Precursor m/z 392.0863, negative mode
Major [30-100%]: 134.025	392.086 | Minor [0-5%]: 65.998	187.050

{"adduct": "[M-H]-", "neutral_mass": "393.0936", "candidate_formulas": "C18H14F3N3O4 (-0.2 ppm), C15H27Cl2F2NS2 (+1.5 ppm), C15H24ClN3O3S2 (-3.0 ppm), C14H16FN9S2 (-4.7 ppm), C19H21FNO3PS (-7.1 ppm); 166 CHNOPSFCl formulas within 10 ppm", "formula": "C18H14F3N3O4", "smiles": "CN(CC(=O)Nc1ccccc1C(F)(F)F)C(=O)c1cc(-c2ccco2)on1", "instrument": "Bruker timsTOF Pro 2", "collision_energy": "20 eV", "ccs": "183.8"}
